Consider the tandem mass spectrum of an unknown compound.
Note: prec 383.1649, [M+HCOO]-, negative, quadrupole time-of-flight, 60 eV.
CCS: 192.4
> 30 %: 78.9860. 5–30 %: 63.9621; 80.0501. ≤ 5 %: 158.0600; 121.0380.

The [M+HCOO]- assignment implies a neutral mass of 383.1649 - 44.9982 = 338.1667 Da.
Mass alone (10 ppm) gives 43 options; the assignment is C17H26N2O3S, error +0.8 ppm, RDBE 6.
Identify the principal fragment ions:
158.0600 C10H8NO-, loss of C8H19NO4S
80.0501 C5H6N-, loss of C13H21NO5S
78.9860 CH3O2S-, loss of C17H24N2O3
63.9621 O2S-, loss of C18H27N2O3
These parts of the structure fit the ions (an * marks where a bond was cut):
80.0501 *NC(*)C1CCC1
78.9860 *S(C)(=O)=O
It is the C17H26N2O3S compound drawn as CC(CCS(C)(=O)=O)NC(=O)NC(c1ccccc1)C1CCC1.
